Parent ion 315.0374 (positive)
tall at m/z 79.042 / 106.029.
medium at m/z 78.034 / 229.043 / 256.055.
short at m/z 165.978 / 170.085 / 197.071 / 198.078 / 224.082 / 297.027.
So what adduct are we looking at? [M+H]+. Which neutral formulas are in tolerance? C14H10N4OS2 (+1.7 ppm), C13H6F4N2O3 (-4.2 ppm), C9H10F4N4S2 (+5.8 ppm), C10H16ClFN2O2S2 (-7.8 ppm), C8H6F4N4O5 (+8.6 ppm); 92 CHNOPSFCl formulas within 10 ppm. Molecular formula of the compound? C14H10N4OS2. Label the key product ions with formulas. 229.043 C12H9N2OS+; 197.071 C12H9N2O+; 106.029 C6H4NO+; 79.042 C5H5N+; 78.034 C5H4N+. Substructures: amide, benzene ring, pyridine. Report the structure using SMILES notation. O=C(Nc1ccc(Sc2nncs2)cc1)c1ccncc1. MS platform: Bruker timsTOF Pro 2. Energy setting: 40 eV. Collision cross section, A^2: 161.7.
